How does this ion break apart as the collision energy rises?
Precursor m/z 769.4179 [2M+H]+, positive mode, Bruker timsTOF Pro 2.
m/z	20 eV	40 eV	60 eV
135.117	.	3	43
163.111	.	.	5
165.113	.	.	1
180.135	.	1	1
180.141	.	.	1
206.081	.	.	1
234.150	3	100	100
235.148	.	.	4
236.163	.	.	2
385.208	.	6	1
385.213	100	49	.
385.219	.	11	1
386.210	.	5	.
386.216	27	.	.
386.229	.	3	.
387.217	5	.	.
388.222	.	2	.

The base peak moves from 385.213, C22H29N2O4+, at the lowest energy to 234.150, C14H20NO2+, at the highest.
FORMULA	C22H28N2O4
SMILES	COC(=O)c1cccc(NC(=O)CCNC(=O)C23CC4CC(CC(C4)C2)C3)c1
